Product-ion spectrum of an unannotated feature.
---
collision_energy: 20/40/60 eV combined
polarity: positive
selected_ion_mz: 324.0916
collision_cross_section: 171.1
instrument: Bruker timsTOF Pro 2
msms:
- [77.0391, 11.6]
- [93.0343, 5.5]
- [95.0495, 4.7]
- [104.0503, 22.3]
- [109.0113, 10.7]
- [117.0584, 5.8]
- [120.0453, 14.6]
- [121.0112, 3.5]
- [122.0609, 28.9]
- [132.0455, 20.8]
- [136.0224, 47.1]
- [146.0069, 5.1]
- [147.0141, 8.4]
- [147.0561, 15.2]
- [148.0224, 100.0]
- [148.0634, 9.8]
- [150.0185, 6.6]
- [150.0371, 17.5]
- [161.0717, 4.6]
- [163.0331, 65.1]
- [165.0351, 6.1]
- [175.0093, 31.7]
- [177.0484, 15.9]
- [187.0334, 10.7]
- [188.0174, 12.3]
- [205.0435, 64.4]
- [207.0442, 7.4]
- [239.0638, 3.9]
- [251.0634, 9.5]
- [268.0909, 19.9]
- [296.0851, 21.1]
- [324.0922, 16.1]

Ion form [M+H]+; neutral M computed as 324.0916 - 1.0073 = 323.0843.
The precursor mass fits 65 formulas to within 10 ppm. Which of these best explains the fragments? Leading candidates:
C16H13N5OS +0.8 ppm, 99%
C11H16F2N3O4P -1.0 ppm, 98%
C13H14FN5O2S -2.8 ppm, 100%
C13H11F2N5O3 +4.1 ppm, 97%
C14H18N3O2PS -4.4 ppm, 98%
Fragment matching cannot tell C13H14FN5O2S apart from C16H13N5OS; the correct formula is C16H13N5OS (+0.8 ppm, RDBE 13).
Reading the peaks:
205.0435 C10H9N2OS+, loss of C6H5N3
163.0331 C8H7N2S+, loss of C8H7N3O
150.0371 C8H8NS+, loss of C8H6N4O
148.0224 C8H6NS+, loss of C8H8N4O
136.0224 C7H6NS+, loss of C9H8N4O
Matched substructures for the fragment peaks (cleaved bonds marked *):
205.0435 *CC(=O)NCc1nc2ccccc2s1
163.0331 *NCc1nc2ccccc2s1
150.0371 *Cc1nc2ccccc2s1
148.0224 *Cc1nc2ccccc2s1
In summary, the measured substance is O=C(Cn1nnc2ccccc21)NCc1nc2ccccc2s1, of composition C16H13N5OS.
